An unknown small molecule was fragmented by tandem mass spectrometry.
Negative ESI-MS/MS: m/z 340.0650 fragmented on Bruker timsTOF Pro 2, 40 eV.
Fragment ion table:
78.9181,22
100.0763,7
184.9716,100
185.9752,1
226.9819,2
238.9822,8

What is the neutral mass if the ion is [M-H]-? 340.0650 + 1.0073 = 341.0723 Da.
The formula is C14H20BrN3O2 (-4.7 ppm, RDBE 6).
Taking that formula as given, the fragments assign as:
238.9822 C9H8BrN2O-, loss of C5H11NO
184.9716 C6H6BrN2-, loss of C8H13NO2
100.0763 C5H10NO-, loss of C9H9BrN2O
78.9181 Br-, loss of C14H19N3O2; bromide
Annotated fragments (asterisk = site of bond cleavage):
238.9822 *CCC(=O)Nc1ccc(Br)c(C)n1
184.9716 *Nc1ccc(Br)c(C)n1
100.0763 *NC(=O)C(C)(C)C
With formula C14H20BrN3O2, the structure that explains the spectrum is Cc1nc(NC(=O)CCNC(=O)C(C)(C)C)ccc1Br.
